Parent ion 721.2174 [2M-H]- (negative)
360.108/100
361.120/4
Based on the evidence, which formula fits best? C19H17F2NO4. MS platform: Bruker timsTOF Pro 2. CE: 20 eV. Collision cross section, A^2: 265.8.
